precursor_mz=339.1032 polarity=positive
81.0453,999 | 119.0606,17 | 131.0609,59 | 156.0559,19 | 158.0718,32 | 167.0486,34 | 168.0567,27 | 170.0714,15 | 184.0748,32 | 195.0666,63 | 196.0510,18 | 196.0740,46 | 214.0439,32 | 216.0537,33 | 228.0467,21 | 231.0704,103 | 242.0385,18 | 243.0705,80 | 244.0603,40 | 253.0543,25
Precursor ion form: [M+H]+. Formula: C16H14N6OS. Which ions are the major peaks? 243.0705 C12H11N4S+; 231.0704 C11H11N4S+; 81.0453 C4H5N2+. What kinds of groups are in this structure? amide, nitrile, thioether, benzene ring, pyrazole. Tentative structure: CSc1nn(-c2ccccc2)c(NC(=O)Cn2cccn2)c1C#N. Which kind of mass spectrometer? Bruker timsTOF Pro 2. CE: 40 eV.
